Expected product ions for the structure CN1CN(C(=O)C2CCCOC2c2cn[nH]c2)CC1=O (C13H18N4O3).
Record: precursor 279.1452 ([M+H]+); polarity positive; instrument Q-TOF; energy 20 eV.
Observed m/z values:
81.045 (0.12) [C4H5N2+]
101.071 (0.17) [C4H9N2O+]
107.061 (0.12) [C6H7N2+]
135.092 (0.82) [C8H11N2+]
151.087 (0.16) [C8H11N2O+]
168.066 (0.09) [C8H10NO3+]
179.083 (0.74) [C9H11N2O2+]
181.098 (0.08) [C9H13N2O2+]
190.098 (0.09) [C10H12N3O+]
208.109 (0.15) [C10H14N3O2+]
236.104 (0.18) [C11H14N3O3+]
279.146 (1.00) [C13H19N4O3+]
Collision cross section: 172.2
